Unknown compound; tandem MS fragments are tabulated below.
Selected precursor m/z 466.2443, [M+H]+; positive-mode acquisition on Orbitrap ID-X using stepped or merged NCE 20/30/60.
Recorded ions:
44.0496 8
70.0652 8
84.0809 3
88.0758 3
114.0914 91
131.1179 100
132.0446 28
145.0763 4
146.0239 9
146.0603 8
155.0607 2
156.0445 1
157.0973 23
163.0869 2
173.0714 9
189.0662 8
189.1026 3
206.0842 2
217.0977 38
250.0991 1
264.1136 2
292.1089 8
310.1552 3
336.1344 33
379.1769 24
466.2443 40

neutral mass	465.2376
formula	C25H31N5O4
smiles	O=C(NCCN1CCOCC1)Nc1ccc(C(=O)C=Cc2cccc(N3CCOCC3)n2)cc1
